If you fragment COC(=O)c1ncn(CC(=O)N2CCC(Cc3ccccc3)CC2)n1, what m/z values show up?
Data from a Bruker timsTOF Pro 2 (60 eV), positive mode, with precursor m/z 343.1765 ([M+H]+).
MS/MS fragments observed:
strong (>30%): 82.0661 91.0549 129.0706 188.1441
medium (5-30%): 70.0664 80.0506 96.0813 105.0704 115.0549 116.0628 117.0704 128.0623 131.0860 143.0858 145.1023 174.1285
